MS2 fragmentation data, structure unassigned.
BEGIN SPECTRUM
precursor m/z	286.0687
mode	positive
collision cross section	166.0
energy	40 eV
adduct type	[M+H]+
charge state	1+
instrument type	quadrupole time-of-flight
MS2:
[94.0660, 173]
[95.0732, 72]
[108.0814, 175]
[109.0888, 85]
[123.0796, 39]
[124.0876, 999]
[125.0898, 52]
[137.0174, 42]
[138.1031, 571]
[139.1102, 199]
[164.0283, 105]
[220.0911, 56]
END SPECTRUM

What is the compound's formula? C11H15N3O2S2. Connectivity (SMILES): CC(C)(C)c1cc(NS(=O)(=O)c2cccs2)[nH]n1.
